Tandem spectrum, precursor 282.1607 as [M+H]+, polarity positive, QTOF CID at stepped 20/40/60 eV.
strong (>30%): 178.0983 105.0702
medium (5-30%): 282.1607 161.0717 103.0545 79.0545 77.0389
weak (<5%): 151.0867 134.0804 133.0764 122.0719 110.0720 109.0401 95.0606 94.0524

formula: C17H19N3O
smiles: CC(Nc1ccc(N2CCCC2=O)cn1)c1ccccc1
